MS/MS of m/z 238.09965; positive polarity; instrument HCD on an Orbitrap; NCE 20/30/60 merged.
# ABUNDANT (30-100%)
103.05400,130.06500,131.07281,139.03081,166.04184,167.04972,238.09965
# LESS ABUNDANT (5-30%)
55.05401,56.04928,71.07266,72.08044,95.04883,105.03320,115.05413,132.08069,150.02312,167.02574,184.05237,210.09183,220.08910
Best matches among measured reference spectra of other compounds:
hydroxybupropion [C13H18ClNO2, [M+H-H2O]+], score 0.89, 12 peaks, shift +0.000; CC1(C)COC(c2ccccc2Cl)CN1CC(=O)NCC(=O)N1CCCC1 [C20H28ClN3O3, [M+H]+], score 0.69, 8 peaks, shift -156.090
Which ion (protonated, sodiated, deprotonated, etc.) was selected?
[M+H-H2O]+
Q: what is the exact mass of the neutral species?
255.1026
Write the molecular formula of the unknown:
C13H18ClNO2
Annotate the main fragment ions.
166.04184 C9H9ClN+, 139.03081 C8H8Cl+, 131.07281 C9H9N+, 130.06500 C9H8N+, 103.05400 C8H7+
Q: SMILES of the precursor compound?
CC1NC(C)(C)COC1(O)c1cccc(Cl)c1
Compound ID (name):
Radafaxine
